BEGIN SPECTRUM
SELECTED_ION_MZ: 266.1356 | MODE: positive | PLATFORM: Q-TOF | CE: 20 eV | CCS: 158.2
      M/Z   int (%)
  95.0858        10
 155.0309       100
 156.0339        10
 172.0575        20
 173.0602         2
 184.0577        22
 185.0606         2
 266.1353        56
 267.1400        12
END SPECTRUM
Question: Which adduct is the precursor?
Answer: [M+H-H2O]+
Question: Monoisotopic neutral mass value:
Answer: 283.1384
Question: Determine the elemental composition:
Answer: C15H19F2NO2
Question: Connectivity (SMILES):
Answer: O=C(NCC1CCCC(O)C1)c1cc(C)c(F)cc1F
Question: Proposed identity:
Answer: 2,4-difluoro-N-[(3-hydroxycyclohexyl)methyl]-5-methylbenzamide
